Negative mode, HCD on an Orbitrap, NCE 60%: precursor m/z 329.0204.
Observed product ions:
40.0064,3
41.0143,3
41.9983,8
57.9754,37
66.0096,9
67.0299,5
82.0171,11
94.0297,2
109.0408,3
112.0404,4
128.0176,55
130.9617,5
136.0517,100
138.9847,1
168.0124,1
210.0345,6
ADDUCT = [M-H]-
FORMULA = C11H14N4O2S3
GROUPS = amide; thioether
SMILES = CCSc1nnc(NC(=O)CSc2nc(C)c(C)o2)s1
NAME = 2-[(4,5-dimethyl-1,3-oxazol-2-yl)sulfanyl]-N-[5-(ethylsulfanyl)-1,3,4-thiadiazol-2-yl]acetamide
